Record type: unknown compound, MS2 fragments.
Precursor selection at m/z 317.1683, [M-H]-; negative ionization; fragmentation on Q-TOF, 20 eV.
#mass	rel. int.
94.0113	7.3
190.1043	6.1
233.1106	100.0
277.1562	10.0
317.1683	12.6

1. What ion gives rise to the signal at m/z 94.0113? C2H2F2NO-
2. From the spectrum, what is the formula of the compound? C15H24F2N2O3
3. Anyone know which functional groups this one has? amide, alcohol
4. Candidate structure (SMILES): NC(=O)CC1CCCN(C(=O)C(F)(F)C2(O)CCCC2)CC1
